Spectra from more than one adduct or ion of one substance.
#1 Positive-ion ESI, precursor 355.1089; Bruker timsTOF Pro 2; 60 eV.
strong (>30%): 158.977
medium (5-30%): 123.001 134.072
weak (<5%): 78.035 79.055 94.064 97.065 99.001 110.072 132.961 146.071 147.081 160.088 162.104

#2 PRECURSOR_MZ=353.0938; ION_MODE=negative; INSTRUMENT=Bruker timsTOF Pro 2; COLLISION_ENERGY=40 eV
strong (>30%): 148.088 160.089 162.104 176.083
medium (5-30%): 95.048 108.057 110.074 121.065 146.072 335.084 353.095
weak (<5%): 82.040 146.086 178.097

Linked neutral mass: 354.1016 from 355.1089 as [M+H]+, 354.1011 from 353.0938 as [M-H]-
Suggest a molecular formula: C16H20Cl2N4O. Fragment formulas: from the [M+H]+ precursor, 158.977 C7H5Cl2+, 123.001 C7H4Cl+. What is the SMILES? Cc1nnc(C2CC(O)C(CNCc3ccc(Cl)c(Cl)c3)C2)[nH]1.
